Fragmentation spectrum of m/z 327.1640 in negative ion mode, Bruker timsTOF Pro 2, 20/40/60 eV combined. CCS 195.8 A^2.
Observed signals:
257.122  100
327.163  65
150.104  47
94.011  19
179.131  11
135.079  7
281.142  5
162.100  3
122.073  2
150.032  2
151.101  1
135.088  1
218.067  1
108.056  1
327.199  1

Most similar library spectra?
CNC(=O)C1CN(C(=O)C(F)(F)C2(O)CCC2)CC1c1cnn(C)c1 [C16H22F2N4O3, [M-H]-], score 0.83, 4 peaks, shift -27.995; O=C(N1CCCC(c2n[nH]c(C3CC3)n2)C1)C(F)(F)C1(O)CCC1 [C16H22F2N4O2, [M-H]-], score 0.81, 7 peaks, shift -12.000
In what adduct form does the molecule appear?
[M-H]-
Elemental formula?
C15H22F2N4O2
Formula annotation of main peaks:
281.142 C13H18FN4O2-; 257.122 C11H15F2N4O-; 179.131 C9H15N4-; 150.104 C8H12N3-; 94.011 C2H2F2NO-
Inferred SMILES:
CCc1nc(C2CCN(C(=O)C(F)(F)C3(O)CCC3)CC2)n[nH]1
